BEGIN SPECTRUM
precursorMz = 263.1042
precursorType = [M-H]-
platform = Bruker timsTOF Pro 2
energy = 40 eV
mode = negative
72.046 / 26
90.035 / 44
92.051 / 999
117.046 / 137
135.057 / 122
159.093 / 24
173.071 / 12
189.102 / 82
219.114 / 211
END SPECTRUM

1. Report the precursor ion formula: C13H15N2O4-
2. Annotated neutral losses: CO2 (carbon dioxide) to 219.114
3. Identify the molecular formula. C13H16N2O4
4. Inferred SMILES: Cc1nc(C(=O)NC2(C)CCOC2)ccc1C(=O)O
